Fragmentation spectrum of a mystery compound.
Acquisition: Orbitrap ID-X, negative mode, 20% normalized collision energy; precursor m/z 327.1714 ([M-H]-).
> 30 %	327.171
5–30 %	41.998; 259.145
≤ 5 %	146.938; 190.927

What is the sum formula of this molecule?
C19H24N2O3
Structure, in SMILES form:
CC(C)(C)c1ccc(C(=O)NCCCNC(=O)c2ccco2)cc1
